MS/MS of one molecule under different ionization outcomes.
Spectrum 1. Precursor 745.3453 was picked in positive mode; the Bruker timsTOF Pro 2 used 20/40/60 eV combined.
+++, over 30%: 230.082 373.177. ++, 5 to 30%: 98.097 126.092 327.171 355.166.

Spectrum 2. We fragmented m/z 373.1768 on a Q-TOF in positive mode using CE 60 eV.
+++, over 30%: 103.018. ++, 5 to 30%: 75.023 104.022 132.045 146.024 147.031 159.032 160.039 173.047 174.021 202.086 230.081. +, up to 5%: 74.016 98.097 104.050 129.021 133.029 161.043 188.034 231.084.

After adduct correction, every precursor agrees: 372.1690 from 745.3453 as [2M+H]+; 372.1695 from 373.1768 as [M+H]+.
Identify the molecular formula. C20H24N2O5
Annotate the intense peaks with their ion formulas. from the [M+H]+ precursor, 230.081 C13H12NO3+, 160.039 C9H6NO2+, 159.032 C9H5NO2+, 103.018 C7H3O+, 75.023 C6H3+
Any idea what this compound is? 1-(2-butyl-1,3-dioxo-2,3-dihydro-1H-isoindole-5-carbonyl)-6-methylpiperidine-3-carboxylic acid
Propose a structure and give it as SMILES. CCCCN1C(=O)c2ccc(C(=O)N3CC(C(=O)O)CCC3C)cc2C1=O
